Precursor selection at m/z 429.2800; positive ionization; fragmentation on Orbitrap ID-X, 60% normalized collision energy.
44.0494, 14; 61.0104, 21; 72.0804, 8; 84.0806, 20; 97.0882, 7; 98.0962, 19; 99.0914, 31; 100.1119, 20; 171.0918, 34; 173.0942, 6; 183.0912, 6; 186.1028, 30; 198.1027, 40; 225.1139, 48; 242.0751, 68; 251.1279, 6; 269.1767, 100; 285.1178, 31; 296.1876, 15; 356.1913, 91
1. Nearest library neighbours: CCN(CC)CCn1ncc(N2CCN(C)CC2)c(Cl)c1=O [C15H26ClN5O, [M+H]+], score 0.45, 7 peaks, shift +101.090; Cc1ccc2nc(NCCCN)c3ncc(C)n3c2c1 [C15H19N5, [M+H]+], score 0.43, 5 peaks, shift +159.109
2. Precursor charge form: [M+H]+
3. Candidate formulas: C23H36N6S (+1.2 ppm), C20H37FN6OS (-1.5 ppm), C15H32F4N10 (-4.7 ppm); 30 CHNOPSFCl formulas within 5 ppm
4. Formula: C23H36N6S
5. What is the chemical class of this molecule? Organoheterocyclic compounds > Diazinanes > Piperazines
6. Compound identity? D-I03
7. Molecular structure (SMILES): CCN(CC)CCNC(=S)Nc1ccc2nc(N3CCN(CC)CC3)cc(C)c2c1
